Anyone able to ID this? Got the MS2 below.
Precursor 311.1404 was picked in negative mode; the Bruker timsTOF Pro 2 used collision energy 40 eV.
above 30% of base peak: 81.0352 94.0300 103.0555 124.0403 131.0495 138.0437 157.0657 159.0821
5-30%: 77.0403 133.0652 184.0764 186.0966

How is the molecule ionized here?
[M-H]-
Elemental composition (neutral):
C18H20N2O3
Report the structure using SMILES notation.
Cc1ccoc1C(=O)NC(Cc1ccccc1)C(=O)NC1CC1
